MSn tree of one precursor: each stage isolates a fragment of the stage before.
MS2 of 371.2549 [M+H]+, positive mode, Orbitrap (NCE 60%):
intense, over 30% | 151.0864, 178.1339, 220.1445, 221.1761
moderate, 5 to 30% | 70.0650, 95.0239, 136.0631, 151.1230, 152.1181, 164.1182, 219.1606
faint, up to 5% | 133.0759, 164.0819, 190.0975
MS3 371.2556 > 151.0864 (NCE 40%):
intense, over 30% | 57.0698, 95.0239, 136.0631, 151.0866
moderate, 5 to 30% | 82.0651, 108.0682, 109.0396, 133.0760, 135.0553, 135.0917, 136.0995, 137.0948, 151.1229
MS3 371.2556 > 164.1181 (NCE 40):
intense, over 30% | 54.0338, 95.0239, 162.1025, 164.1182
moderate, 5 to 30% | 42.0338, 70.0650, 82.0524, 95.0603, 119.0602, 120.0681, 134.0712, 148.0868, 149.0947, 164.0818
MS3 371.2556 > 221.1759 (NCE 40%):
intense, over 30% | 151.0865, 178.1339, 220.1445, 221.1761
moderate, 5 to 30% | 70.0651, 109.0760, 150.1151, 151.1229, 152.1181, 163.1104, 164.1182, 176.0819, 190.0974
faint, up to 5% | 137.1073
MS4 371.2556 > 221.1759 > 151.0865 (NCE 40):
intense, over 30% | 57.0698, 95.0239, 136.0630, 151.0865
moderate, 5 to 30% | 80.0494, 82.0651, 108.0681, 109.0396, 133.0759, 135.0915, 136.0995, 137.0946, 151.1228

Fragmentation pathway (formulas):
C20H31N6O+ -(C12H20N4)-> C8H11N2O+
C20H31N6O+ -(C11H17N3O)-> C9H14N3+
C20H31N6O+ -(C8H10N2O)-> C12H21N4+
Question: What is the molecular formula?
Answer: C20H30N6O
Question: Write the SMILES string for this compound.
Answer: O=C(c1cn[nH]c1C(C)(C)C)N1CCN(c2cc(C)nc(C(C)C)n2)CC1
